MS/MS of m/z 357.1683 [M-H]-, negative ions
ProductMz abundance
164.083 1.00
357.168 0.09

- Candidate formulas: C17H22N6O3 (+0.7 ppm), C14H31FN2O3S2 (-1.2 ppm), C15H19FN10 (-6.3 ppm), C14H26N6O3S (-8.7 ppm), C15H32Cl2N2O3 (-9.6 ppm); 64 CHNOPSFCl formulas within 10 ppm
- What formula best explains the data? C17H22N6O3
- Main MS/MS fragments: 164.083 C8H10N3O-
- Functional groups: amide; urea; pyridine; piperidine
- What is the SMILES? Cc1noc(C2CCCN(C(=O)Nc3ccnc(C(=O)N(C)C)c3)C2)n1
- Instrument: Bruker timsTOF Pro 2
- CE: 20 eV
- Collision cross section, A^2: 197.8
